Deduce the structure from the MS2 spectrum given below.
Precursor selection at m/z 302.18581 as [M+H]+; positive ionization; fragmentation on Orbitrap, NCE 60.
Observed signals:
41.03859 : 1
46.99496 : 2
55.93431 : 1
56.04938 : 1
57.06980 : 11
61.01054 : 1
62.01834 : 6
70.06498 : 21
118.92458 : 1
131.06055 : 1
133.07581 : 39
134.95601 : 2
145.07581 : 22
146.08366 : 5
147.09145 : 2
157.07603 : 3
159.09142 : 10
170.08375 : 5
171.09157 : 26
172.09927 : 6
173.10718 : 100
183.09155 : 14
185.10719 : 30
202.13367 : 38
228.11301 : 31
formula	C17H23N3O2
smiles	Cn1c(C2CCN(C(=O)OC(C)(C)C)C2)nc2ccccc21
